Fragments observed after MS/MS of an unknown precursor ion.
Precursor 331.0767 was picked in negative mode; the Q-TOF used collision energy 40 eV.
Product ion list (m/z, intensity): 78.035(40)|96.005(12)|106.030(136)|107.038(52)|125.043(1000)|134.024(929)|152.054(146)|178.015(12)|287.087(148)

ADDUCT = [M-H]-
PRECURSOR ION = C16H15N2O4S-
FORMULA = C16H16N2O4S
RDBE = 10
SMILES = O=C(O)c1cc(NC(=O)c2scnc2C2CCCC2)ccc1O
